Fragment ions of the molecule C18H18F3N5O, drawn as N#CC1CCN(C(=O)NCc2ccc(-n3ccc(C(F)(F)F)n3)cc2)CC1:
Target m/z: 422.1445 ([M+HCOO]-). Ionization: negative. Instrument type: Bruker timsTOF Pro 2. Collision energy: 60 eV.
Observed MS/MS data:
M/Z | Relative
:-: | :-:
211.048 | 1.00
135.018 | 0.30
171.055 | 0.05
107.064 | 0.05
168.057 | 0.05
236.042 | 0.04
107.060 | 0.03
Collision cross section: 203.8
